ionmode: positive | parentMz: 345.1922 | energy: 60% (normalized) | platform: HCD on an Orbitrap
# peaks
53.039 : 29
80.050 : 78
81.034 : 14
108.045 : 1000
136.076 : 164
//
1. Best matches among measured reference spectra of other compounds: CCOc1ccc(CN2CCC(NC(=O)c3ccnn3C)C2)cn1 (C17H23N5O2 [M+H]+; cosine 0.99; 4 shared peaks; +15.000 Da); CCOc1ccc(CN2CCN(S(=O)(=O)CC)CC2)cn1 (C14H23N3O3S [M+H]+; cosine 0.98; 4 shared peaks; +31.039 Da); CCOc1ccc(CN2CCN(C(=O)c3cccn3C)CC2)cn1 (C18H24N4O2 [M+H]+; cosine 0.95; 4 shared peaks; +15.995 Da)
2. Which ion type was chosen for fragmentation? [M+H]+
3. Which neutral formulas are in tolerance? C18H24N4O3 (+0.2 ppm), C18H32O2S2 (+1.6 ppm), C11H21FN10O2 (+4.7 ppm); 23 CHNOPSFCl formulas within 5 ppm
4. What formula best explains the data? C18H24N4O3
5. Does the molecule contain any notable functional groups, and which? tertiary amine, urea, pyridine, pyrrolidine, furan
6. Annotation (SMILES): CCOc1ccc(CN2CCC(NC(=O)NCc3ccco3)C2)cn1
7. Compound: 3-{1-[(6-ETHOXYPYRIDIN-3-YL)METHYL]PYRROLIDIN-3-YL}-1-[(FURAN-2-YL)METHYL]UREA
